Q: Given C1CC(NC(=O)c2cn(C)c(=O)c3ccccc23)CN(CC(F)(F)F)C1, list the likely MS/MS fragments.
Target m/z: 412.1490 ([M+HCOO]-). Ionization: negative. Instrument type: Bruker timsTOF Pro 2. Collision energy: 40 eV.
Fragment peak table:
130.0657 7 C9H8N-
158.0614 100 C10H8NO-
306.1259 11
326.1322 26
346.1388 92
366.1460 8 C18H19F3N3O2-
